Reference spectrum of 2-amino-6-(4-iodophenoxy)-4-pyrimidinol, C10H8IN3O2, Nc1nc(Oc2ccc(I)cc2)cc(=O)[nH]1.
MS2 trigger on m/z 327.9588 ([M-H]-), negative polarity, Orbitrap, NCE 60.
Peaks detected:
**Small [below 5%]** 108.020 [C4H2N3O-]
**Medium [5-30%]** 41.014 65.014 [C3HN2-] 65.998 217.947 218.931 [C6H4IO-] 242.943
**Large [above 30% of base peak]** 126.905 [I-]
